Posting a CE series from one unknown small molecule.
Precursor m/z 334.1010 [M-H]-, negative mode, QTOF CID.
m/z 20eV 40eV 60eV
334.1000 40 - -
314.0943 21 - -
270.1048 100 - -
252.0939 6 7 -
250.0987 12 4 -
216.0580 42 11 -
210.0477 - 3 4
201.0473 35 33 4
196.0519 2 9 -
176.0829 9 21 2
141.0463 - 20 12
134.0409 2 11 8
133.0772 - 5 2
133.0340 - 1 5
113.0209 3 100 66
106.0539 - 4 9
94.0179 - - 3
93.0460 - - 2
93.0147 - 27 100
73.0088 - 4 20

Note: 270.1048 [C15H13FN3O-] is the top peak at low CE, replaced by 93.0147 [C6H2F-] once the energy is high.
FRAGMENTS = 314.0943 C16H13FN3O3-, 270.1048 C15H13FN3O-, 250.0987 C15H12N3O-, 216.0580 C11H7FN3O-, 176.0829 C9H10N3O-, 141.0463 C9H5N2-, 134.0409 C8H5FN-, 113.0209 C6H3F2-
FORMULA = C16H15F2N3O3
SMILES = O=C(c1cccc(F)c1F)N1CCCCC1c1[nH]ncc1C(=O)O
